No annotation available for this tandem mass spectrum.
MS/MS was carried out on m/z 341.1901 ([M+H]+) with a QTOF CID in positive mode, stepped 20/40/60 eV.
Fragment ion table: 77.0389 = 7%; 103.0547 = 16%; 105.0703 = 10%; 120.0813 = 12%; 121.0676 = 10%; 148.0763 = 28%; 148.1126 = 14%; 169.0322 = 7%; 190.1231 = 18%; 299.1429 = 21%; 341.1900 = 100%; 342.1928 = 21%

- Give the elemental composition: C17H28N2O3S
- Which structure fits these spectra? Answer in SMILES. CC(C(=O)N(C(C)C)C(C)C)c1ccc(S(=O)(=O)N(C)C)cc1
